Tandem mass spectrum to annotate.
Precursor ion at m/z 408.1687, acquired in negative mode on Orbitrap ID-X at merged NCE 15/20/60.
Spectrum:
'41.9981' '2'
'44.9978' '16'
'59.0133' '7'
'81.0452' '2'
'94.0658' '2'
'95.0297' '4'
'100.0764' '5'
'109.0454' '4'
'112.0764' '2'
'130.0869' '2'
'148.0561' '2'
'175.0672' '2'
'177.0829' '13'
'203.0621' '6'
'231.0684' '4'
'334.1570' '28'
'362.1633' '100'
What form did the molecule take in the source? [M+HCOO]-. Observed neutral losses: CH2O2 (formic acid from the adduct) to 362.1633. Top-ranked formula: C17H22FN5O3. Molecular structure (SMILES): Cc1c(NC(=O)N2CC(C)OC(CO)C2)nnn1Cc1cccc(F)c1.
